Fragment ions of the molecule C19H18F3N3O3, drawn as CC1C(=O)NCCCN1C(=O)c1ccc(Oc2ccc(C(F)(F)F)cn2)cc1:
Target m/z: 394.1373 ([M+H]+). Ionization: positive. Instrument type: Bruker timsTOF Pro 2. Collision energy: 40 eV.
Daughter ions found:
266.0437 / 100; 238.0483 / 16; 323.1015 / 12
Ion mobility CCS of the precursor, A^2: 183.6
